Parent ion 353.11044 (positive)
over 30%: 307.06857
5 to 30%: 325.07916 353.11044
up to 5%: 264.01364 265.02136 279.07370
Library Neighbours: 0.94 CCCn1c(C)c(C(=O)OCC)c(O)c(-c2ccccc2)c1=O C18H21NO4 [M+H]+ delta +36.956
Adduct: [M+H]+
Neutral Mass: 352.1028
Formula: C15H20N4O2S2
Fragments: 325.07916 C13H17N4O2S2+, 307.06857 C13H15N4OS2+
Smiles: CCCCN1CNc2c(C(=O)OCC)sc3nc(SC)nc1c23
Instrument: Orbitrap ID-X
Collision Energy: NCE 30%
